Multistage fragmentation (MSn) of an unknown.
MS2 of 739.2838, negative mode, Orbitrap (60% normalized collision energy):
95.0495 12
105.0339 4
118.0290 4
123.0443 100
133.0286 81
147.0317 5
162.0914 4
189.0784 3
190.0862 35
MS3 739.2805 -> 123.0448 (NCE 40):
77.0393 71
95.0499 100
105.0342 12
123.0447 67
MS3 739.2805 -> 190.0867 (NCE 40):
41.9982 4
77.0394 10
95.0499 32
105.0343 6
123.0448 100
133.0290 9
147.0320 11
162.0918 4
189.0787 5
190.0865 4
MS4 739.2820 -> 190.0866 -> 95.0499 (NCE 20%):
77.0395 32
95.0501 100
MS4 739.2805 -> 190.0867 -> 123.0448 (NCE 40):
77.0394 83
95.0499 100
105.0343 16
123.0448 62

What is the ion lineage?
C37H47N4O8S2- -(C26H35N3O6S2)-> C11H12NO2- -(C5H5NO)-> C6H7O-
1. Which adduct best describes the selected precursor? [M-H]-
2. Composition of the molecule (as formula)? C37H48N4O8S2
3. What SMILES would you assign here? CCCCC1(CCCC)CN(c2ccccc2)c2cc(SC)c(OCC(=O)NC(C(=O)NC(CC)C(=O)O)c3ccc(O)cc3)cc2S(=O)(=O)N1
4. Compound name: Odevixibat
